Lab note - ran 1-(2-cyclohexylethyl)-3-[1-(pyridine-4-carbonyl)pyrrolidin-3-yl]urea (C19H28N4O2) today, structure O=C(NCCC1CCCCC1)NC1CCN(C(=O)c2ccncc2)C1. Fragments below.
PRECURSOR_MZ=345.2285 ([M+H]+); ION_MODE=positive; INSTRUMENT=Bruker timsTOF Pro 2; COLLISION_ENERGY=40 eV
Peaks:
106.029,100 (C6H4NO+)
218.093,81 (C11H12N3O2+)
192.114,46 (C10H14N3O+)
175.087,29 (C10H11N2O+)
78.034,10 (C5H4N+)
164.082,6 (C8H10N3O+)
69.070,6 (C5H9+)
80.050,4 (C5H6N+)
128.144,3 (C8H18N+)
146.071,3 (C8H8N3+)
70.065,3 (C4H8N+)
111.117,3 (C8H15+)
CCS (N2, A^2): 194.9
